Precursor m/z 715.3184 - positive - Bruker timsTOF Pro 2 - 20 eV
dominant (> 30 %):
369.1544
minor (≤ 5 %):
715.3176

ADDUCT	[2M+Na]+
FORMULA	C17H22N4O4
